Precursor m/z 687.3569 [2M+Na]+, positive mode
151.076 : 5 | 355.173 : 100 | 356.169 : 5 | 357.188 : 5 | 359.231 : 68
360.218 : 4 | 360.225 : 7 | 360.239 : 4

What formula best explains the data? C15H23F3N4O. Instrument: Bruker timsTOF Pro 2. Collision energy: stepped 20/40/60 eV. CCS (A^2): 264.4.
